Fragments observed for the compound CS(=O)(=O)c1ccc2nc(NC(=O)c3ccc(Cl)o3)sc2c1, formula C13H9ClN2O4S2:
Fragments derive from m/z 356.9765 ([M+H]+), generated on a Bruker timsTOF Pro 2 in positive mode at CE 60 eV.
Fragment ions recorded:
(72.984; 39);(100.979; 11);(128.974; 100)
